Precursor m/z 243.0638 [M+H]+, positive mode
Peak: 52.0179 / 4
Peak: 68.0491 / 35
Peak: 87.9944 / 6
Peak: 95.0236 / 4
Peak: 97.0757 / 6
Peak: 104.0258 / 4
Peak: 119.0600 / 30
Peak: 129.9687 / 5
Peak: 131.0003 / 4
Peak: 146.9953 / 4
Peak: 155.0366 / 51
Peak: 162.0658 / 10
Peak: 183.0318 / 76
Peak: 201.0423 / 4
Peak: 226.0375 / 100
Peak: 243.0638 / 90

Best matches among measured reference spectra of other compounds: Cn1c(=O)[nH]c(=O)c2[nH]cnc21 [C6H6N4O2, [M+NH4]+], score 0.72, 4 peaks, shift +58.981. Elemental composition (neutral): C9H11ClN4O2. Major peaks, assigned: 226.0375 C9H9ClN3O2+, 183.0318 C8H8ClN2O+, 162.0658 C8H8N3O+, 97.0757 C5H9N2+, 68.0491 C4H6N+. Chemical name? Tipiracil. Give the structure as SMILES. Clc1c(O)nc(O)nc1CN1CCCC1=N. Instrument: Orbitrap ID-X. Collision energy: stepped or merged NCE 15/20/30/60.
